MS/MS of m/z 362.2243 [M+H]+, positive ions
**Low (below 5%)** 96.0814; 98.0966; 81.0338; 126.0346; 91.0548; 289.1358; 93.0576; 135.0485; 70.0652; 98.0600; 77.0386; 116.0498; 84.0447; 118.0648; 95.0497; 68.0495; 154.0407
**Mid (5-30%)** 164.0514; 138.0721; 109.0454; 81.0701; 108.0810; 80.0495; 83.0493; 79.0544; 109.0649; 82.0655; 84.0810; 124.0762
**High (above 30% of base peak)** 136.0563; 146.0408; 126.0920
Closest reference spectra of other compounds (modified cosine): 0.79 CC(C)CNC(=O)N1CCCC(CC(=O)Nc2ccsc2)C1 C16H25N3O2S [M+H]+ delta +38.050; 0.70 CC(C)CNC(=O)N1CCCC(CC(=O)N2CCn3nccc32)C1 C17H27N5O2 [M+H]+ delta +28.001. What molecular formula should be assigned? C20H28FN3O2. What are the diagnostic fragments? 109.0454 = fluorobenzyl. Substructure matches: amide, urea, benzene ring, piperidine, aryl fluoride. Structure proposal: CC(C)CNC(=O)N1CCCC(CC(=O)N2CCc3cc(F)ccc32)C1. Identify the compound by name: 3-[2-(5-fluoro-2,3-dihydro-1H-indol-1-yl)-2-oxoethyl]-N-(2-methylpropyl)piperidine-1-carboxamide. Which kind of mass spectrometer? Bruker timsTOF Pro 2. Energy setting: 60 eV. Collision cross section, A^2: 192.3.
